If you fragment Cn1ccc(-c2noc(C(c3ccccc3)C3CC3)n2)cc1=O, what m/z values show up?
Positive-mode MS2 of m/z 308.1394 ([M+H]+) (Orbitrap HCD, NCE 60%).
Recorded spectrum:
80.0492,21;91.0540,182;108.0316,22;109.0521,38;116.0618,35;121.0394,26;129.0698,29;131.0854,45;135.0552,1000;151.0502,825
